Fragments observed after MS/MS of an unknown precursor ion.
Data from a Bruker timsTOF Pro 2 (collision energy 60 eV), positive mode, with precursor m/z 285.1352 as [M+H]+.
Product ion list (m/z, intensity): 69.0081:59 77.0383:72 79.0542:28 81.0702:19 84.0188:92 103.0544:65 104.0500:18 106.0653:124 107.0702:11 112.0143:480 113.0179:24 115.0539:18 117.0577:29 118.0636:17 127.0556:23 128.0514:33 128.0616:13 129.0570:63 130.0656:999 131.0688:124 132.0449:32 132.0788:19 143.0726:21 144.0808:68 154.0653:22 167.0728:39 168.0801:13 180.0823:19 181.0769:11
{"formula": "C15H16N4O2", "rdbe": "10", "groups": "amide, benzene ring", "smiles": "O=C(c1nc(=O)[nH][nH]1)N1CC2(CCCC2)c2ccccc21"}
